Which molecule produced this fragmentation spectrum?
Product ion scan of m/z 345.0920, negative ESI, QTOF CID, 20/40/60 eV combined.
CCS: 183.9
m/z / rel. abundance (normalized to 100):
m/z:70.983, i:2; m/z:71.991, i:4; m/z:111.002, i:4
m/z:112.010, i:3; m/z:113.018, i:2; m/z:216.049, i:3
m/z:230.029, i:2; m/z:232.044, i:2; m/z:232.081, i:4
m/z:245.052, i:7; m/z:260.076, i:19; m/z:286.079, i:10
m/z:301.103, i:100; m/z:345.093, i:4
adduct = [M-H]-
formula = C17H18N2O4S
smiles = COc1cc(C2(C(=O)NCc3nc(C(=O)O)cs3)CC2)ccc1C
